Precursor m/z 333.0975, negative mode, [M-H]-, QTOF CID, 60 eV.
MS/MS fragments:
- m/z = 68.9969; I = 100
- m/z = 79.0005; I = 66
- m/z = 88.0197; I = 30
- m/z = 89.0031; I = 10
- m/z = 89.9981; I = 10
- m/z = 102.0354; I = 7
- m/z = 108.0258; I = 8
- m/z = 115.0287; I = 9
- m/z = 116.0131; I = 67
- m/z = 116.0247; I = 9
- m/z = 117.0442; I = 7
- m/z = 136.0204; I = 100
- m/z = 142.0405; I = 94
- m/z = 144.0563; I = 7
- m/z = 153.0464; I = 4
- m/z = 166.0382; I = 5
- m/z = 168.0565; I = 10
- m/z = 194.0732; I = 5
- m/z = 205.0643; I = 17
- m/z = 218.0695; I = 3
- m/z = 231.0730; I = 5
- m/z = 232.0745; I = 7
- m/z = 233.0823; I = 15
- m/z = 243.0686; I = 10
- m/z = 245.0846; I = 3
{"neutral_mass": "334.1041", "precursor_ion": "C16H12F3N4O-", "fragments": "142.0405 C8H4N3-, 136.0204 C7H3FNO-, 116.0131 C7H2NO-, 79.0005 C2HF2O-, 68.9969 CF3-", "formula": "C16H13F3N4O", "rdbe": "11", "groups": "aniline nitrogen, benzene ring, pyridine, pyrimidine, trifluoromethyl", "smiles": "FC(F)(F)COc1ncccc1CNc1ncnc2ccccc12"}
